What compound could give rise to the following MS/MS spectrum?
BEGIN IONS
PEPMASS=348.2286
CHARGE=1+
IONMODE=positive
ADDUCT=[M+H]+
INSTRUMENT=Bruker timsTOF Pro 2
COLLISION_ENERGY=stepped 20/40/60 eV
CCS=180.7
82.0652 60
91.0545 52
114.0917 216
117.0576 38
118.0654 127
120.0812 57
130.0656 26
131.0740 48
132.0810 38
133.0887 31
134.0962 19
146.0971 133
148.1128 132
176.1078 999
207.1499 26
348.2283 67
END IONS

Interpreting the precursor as [M+H]+ gives M = 348.2286 - 1.0073, i.e. 347.2213 Da.
Accurate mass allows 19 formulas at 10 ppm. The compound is C19H29N3O3 (+1.2 ppm, 7 rings plus double bonds).
Sub-formulas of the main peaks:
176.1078 C11H14NO+, loss of C8H16N2O2
148.1128 C10H14N+, loss of C9H16N2O3
146.0971 C10H12N+, loss of C9H18N2O3
120.0812 C8H10N+, loss of C11H20N2O3
118.0654 C8H8N+, loss of C11H22N2O3
114.0917 C6H12NO+, loss of C13H18N2O2
82.0652 C5H8N+, loss of C14H22N2O3
Annotated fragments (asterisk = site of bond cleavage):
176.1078 *Cc1ccccc1N1CCOCC1
120.0812 *c1ccccc1CN(*)C
118.0654 *c1ccccc1CN(*)C
114.0917 *C1(COC)CCCN1
Answer: 2-(methoxymethyl)-N-methyl-N-{[2-(morpholin-4-yl)phenyl]methyl}pyrrolidine-2-carboxamide; C19H29N3O3; COCC1(C(=O)N(C)Cc2ccccc2N2CCOCC2)CCCN1
